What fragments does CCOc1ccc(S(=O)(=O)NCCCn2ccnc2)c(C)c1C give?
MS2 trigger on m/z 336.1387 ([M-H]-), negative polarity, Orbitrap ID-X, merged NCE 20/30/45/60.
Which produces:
64.970 ... 0.20 HO2S-
67.030 ... 0.36 C3H3N2-
120.057 ... 0.09
136.052 ... 0.22
148.076 ... 0.14
184.019 ... 0.16
212.038 ... 0.09 C9H10NO3S-
336.139 ... 1.00 C16H22N3O3S-
